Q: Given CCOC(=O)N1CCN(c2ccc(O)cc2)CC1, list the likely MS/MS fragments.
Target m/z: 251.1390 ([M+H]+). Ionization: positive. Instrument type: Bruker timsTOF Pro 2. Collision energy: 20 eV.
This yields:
134.060; 67
135.069; 104
136.076; 142
162.092; 48
179.118; 336
180.066; 108
205.098; 510
251.140; 1000
